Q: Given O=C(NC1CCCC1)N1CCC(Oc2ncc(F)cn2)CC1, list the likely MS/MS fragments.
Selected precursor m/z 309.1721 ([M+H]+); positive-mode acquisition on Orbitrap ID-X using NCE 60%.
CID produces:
#1 42.034  8 = C2H4N+
#2 55.054  48 = C4H7+
#3 56.049  49 = C3H6N+
#4 67.054  16 = C5H7+
#5 69.069  3 = C5H9+
#6 84.080  100 = C5H10N+
#7 110.060  4 = C6H8NO+
#8 115.030  7 = C4H4FN2O+
